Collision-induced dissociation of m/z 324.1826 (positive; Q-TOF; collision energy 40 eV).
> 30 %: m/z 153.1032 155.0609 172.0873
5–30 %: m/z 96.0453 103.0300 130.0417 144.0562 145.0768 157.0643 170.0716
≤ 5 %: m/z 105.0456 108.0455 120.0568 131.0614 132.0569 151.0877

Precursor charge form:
[M+H]+
Formula:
C18H21N5O
Candidate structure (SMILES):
CN(C)Cc1cc(OC2CCN(c3ncccc3C#N)C2)ccn1
